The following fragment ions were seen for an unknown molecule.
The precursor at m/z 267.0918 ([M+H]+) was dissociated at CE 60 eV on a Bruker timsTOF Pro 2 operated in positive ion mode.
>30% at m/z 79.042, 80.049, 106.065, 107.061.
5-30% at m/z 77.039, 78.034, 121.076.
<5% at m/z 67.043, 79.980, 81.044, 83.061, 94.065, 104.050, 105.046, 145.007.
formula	C11H14N4O2S
smiles	CC(NS(=O)(=O)c1cnn(C)c1)c1cccnc1
